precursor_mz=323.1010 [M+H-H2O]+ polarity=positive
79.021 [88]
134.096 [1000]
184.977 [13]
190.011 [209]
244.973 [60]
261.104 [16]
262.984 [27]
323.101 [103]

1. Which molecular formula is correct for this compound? C16H15F3N2O3
2. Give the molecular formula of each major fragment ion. 190.011 C7H3F3NO2+; 134.096 C9H12N+
3. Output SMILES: CC(O)(CNC(=O)c1c[nH]c(=O)c(C(F)(F)F)c1)c1ccccc1
4. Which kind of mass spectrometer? Orbitrap ID-X
5. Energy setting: NCE 20%
